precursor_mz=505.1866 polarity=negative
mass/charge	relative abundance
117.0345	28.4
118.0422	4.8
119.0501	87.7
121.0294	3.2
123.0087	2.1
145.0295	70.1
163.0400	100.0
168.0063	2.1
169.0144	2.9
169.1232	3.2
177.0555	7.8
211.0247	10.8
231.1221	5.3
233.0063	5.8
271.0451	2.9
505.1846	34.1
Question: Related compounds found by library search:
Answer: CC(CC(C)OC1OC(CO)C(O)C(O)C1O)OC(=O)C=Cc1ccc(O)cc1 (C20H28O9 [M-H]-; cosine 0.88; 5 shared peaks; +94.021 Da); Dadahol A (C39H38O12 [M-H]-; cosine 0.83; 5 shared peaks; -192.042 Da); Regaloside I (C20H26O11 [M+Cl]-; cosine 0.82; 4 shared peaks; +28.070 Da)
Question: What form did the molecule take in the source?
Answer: [M-H]-
Question: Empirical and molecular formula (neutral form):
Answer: C29H30O8
Question: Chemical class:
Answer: Tetrahydrofuran lignans
Question: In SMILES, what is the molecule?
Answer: COc1cc(CC2COC(c3ccc(O)c(OC)c3)C2COC(=O)C=Cc2ccc(O)cc2)ccc1O
Question: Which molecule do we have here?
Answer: Lariciresinol p-coumarate
Question: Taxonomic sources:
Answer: Larix gmelinii
Question: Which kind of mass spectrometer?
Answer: Orbitrap ID-X
Question: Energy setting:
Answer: stepped or merged NCE 20/45/60
